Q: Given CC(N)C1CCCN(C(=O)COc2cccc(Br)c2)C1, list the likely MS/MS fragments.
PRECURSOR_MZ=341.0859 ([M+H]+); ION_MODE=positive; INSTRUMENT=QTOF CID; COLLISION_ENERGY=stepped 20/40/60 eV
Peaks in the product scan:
+++ (> 30 %): 112.1122 [C7H14N+], 341.0862 [C15H22BrN2O2+]
++ (5–30 %): 77.0382 [C6H5+], 78.0464 [C6H6+], 84.0807 [C5H10N+], 95.0856 [C7H11+], 96.0809 [C6H10N+], 124.1118 [C8H14N+], 138.0920 [C8H12NO+], 153.1156 [C9H15NO+], 154.9496 [C6H4Br+], 156.9649 [C6H6Br+], 184.9594 [C7H6BrO+], 296.0648 [C14H19BrNO+], 324.0593 [C15H19BrNO2+]
CCS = 161.4
